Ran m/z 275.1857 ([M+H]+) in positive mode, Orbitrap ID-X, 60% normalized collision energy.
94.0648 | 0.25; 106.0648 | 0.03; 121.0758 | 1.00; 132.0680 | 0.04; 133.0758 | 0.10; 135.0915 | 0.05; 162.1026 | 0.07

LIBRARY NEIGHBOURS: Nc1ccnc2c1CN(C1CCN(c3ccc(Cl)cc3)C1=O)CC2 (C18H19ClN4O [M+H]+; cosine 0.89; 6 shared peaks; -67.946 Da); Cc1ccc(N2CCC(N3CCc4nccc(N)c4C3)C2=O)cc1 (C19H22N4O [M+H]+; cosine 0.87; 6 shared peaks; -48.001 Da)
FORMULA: C15H22N4O
PRECURSOR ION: C15H23N4O+
FRAGMENTS: 162.1026 C9H12N3+; 135.0915 C8H11N2+; 133.0758 C8H9N2+; 132.0680 C8H8N2+; 121.0758 C7H9N2+; 106.0648 C7H8N+; 94.0648 C6H8N+
SMILES: C1CN(CC(=O)NCC2CCC2)Cc2c(N)ccnc21
